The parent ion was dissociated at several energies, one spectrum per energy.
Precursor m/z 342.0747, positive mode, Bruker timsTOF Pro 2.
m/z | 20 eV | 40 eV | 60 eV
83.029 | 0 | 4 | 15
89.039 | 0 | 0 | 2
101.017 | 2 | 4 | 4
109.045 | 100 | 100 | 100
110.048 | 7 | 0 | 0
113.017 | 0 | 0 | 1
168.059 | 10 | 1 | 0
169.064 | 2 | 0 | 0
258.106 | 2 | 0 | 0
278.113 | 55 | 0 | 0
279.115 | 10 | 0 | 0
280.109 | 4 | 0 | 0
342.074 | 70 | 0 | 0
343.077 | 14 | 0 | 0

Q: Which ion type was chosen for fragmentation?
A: [M+H]+
Q: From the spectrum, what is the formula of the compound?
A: C14H16FN3O2S2
Q: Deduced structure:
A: O=S(=O)(Cc1ccc(F)cc1)N1CCN(c2nccs2)CC1
